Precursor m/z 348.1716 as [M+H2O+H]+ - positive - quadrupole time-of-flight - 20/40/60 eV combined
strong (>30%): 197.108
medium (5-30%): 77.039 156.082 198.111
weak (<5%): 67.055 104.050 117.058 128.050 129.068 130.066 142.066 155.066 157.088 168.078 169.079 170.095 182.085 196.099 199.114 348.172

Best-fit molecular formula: C18H20FN3O2
Give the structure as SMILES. COc1ccccc1N1CCC(NC(C)c2cncc(F)c2)C1=O
